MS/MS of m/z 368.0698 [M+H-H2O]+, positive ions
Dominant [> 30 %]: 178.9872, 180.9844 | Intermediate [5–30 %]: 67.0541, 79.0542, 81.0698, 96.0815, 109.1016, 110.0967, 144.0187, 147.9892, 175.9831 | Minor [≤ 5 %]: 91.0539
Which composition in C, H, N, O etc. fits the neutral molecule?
C15H19ClF3NO3S
Loss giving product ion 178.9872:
C8H15NO2S
Double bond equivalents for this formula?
5
Propose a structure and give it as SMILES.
CC(C)C(O)C1(CNS(=O)(=O)c2ccc(Cl)cc2C(F)(F)F)CC1
Instrument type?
Bruker timsTOF Pro 2
Collision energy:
60 eV
CCS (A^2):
168.6
